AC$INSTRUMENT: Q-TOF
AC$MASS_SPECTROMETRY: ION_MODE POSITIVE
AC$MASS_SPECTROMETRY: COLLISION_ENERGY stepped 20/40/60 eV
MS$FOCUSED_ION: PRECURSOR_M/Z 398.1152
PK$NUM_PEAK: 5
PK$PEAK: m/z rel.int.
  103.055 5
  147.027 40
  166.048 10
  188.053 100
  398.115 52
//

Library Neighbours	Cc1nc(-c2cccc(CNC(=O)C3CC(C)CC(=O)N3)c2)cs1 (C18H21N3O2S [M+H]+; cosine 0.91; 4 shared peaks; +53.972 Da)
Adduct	[M+H]+
Candidate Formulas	C18H18F3N3O2S (+1.9 ppm), C17H20ClF4NO3 (+2.9 ppm), C14H25FN3O3PS2 (+5.1 ppm); 168 CHNOPSFCl formulas within 10 ppm
Formula	C18H18F3N3O2S
Groups	amide, benzene ring, pyrrolidine, thiazole, trifluoromethyl
Smiles	Cc1nc(-c2cccc(CNC(=O)C3CCCN3C(=O)C(F)(F)F)c2)cs1
